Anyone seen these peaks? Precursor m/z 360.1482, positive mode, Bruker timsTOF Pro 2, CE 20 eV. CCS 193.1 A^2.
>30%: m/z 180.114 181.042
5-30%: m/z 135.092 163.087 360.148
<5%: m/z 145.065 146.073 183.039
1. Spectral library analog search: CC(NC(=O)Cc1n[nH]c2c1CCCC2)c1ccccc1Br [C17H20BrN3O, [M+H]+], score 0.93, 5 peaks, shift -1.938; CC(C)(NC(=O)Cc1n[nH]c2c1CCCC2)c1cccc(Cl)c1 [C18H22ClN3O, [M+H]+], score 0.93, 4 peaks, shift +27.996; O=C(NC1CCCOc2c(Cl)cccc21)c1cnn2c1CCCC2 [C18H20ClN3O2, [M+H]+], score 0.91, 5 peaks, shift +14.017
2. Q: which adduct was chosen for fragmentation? [M+H]+
3. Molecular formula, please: C19H22ClN3O2
4. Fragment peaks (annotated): 181.042 C10H10ClO+; 180.114 C9H14N3O+; 163.087 C9H11N2O+; 135.092 C8H11N2+
5. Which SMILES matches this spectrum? O=C(Cc1n[nH]c2c1CCCC2)NC1CCCOc2c(Cl)cccc21
6. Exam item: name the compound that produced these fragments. N-(9-chloro-2,3,4,5-tetrahydro-1-benzoxepin-5-yl)-2-(4,5,6,7-tetrahydro-1H-indazol-3-yl)acetamide
